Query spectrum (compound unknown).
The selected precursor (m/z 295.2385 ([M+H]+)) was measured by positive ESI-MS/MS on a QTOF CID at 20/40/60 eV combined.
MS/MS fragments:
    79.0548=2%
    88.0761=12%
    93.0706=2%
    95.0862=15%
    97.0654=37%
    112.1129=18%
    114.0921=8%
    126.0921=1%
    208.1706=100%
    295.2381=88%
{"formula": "C17H30N2O2", "smiles": "CC1(C)CC1C(=O)NCC1(N2CCOCC2)CCCCC1"}
